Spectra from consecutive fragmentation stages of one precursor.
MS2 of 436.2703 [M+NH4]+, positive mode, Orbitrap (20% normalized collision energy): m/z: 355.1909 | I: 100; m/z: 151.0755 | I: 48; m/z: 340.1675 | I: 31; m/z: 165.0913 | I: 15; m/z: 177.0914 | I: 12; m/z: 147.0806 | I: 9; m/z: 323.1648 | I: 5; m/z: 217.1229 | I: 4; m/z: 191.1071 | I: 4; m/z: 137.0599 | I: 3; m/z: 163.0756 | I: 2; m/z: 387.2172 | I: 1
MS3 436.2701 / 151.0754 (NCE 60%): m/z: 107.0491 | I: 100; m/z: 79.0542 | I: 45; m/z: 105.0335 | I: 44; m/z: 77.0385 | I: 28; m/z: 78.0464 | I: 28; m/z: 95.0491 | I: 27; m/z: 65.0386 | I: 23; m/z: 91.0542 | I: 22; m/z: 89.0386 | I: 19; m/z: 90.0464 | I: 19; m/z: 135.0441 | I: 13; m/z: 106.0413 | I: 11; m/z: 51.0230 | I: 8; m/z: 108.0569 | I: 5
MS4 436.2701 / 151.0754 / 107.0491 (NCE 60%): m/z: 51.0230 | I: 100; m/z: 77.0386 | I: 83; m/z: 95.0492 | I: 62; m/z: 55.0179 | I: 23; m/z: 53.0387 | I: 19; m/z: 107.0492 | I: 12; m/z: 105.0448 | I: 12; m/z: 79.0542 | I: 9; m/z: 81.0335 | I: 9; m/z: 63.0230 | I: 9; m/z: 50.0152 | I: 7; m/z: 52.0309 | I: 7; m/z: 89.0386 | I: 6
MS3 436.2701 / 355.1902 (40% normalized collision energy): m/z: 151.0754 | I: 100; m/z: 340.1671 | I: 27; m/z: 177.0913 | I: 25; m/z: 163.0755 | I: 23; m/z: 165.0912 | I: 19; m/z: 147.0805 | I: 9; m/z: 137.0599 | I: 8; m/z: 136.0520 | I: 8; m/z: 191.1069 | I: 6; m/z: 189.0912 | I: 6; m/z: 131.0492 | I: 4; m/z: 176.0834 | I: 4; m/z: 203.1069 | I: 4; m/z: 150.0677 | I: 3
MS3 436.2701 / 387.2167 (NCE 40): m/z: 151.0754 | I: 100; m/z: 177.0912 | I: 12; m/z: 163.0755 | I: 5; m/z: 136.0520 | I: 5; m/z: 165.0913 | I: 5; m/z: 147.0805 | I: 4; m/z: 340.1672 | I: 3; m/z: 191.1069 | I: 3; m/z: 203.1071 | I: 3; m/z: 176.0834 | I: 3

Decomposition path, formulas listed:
C24H38NO6+, minus C15H27NO4 gives C9H11O2+, minus C2H4O gives C7H7O+
C24H38NO6+, minus C2H11NO2 gives C22H27O4+
C24H38NO6+, minus CH7NO gives C23H31O5+
{"formula": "C24H34O6", "class": "Lignans, neolignans and related compounds / Dibenzylbutane lignans", "np_class": "Shikimates and Phenylpropanoids > Lignans", "smiles": "COCC(Cc1ccc(OC)c(OC)c1)C(COC)Cc1ccc(OC)c(OC)c1", "name": "Phyllanthin"}
